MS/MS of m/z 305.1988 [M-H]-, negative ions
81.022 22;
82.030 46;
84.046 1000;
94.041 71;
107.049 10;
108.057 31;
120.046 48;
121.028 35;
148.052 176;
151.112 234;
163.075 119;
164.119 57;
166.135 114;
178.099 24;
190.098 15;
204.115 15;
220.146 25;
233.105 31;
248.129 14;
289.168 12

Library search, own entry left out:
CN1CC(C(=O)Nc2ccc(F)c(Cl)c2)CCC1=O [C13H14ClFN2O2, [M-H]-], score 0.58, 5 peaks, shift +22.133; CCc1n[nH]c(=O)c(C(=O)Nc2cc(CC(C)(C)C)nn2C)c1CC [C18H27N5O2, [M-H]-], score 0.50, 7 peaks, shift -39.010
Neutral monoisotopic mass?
306.2056
Which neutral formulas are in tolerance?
C16H26N4O2 (+1.6 ppm), C14H31N2O3P (-3.8 ppm), C13H30N4O2S (-9.4 ppm); 11 CHNOPSFCl formulas within 10 ppm
Best-fit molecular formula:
C16H26N4O2
Key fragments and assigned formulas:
166.135 C9H16N3-, 164.119 C9H14N3-, 148.052 C7H6N3O-, 121.028 C7H5O2-, 120.046 C7H6NO-, 94.041 C4H4N3-, 84.046 C4H6NO-, 82.030 C4H4NO-
Contained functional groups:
amide, lactam, pyrazole
What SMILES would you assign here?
Cn1nc(CC(C)(C)C)cc1NC(=O)CCN1CCCC1=O
What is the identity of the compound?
N-[3-(2,2-dimethylpropyl)-1-methyl-1H-pyrazol-5-yl]-3-(2-oxopyrrolidin-1-yl)propanamide
Instrument:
Bruker timsTOF Pro 2
Which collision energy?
60 eV
Collision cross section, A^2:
184.5
